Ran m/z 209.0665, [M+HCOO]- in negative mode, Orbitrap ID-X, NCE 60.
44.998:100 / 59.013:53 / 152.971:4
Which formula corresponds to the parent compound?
C6H12O5
Main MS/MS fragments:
59.013 C2H3O2-, 44.998 CHO2-
Indicative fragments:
59.013 = acetate or sugar cross-ring ion
Compound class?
Carbohydrates and carbohydrate conjugates
Elucidated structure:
CC1OC(O)C(O)C(O)C1O
So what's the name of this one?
alpha-L-Rhamnose
Reported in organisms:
Dipsacus azureus
